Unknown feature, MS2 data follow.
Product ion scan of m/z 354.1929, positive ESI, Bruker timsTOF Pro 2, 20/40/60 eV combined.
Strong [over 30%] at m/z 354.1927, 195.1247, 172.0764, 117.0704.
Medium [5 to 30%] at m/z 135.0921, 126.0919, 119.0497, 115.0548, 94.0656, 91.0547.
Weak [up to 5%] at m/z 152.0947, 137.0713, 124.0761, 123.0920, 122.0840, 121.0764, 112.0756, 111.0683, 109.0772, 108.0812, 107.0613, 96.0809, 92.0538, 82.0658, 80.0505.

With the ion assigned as [M+H]+, the free molecule has mass 354.1929 - 1.0073 = 353.1856.
Considering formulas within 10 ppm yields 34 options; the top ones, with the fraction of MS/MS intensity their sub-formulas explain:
C19H23N5O2 +1.3 ppm, 100%
C16H24FN5O3 -2.0 ppm, 100%
C14H24ClN9 +3.7 ppm, 100%
C17H22F3N5 +8.2 ppm, 100%
C14H21F2N9 -9.0 ppm, 100%
C19H23N5O2 and C14H24ClN9 explain the fragments about equally well. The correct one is C19H23N5O2 (+1.3 ppm, RDBE 11).
What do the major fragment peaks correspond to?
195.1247 C9H15N4O+, loss of C10H9NO
172.0764 C11H10NO+, loss of C8H14N4O
135.0921 C8H11N2+, loss of C11H13N3O2
94.0656 C6H8N+, loss of C13H16N4O2
91.0547 C7H7+, loss of C12H17N5O2
Interpreted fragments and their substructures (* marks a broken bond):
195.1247 *CN1CC(OC)C(c2cn(C)nn2)C1
172.0764 *Cc1ncc(-c2ccc(C)cc2)o1
91.0547 *c1ccc(C)cc1
ID: c1(-c2ccc(C)cc2)cnc(CN2CC(OC)C(c3cn(C)nn3)C2)o1  FORMULA: C19H23N5O2
